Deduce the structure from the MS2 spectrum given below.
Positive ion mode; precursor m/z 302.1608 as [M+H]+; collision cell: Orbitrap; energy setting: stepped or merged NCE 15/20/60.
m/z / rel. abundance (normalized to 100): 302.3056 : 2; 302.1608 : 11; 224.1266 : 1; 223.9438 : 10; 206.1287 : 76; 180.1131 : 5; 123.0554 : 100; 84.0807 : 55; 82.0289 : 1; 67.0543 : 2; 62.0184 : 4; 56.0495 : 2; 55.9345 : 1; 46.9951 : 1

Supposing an [M+H]+ ion, M works out to 302.1608 - 1.0073 = 301.1535 Da.
12 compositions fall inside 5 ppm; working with C15H19N5O2 (-1.2 ppm; RDBE 9).
Diagnostic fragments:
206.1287 C11H16N3O+, loss of C4H4N2O
180.1131 C9H14N3O+, loss of C6H6N2O
123.0554 C6H7N2O+, loss of C9H13N3O
84.0807 C5H10N+, loss of C10H10N4O2; tetrahydropyridinium (piperidine type)
Each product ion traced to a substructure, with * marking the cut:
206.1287 *C1CCCN(C(=O)c2c(C)n[nH]c2C)C1
180.1131 *N1CCCC(Oc2cnccn2)C1
123.0554 *C(=O)c1c(C)n[nH]c1C
84.0807 *C1CCCN(*)C1
The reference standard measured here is (3,5-dimethyl-1H-pyrazol-4-yl)(3-(pyrazin-2-yloxy)piperidin-1-yl)methanone, C15H19N5O2, Cc1n[nH]c(C)c1C(=O)N1CCCC(Oc2cnccn2)C1.
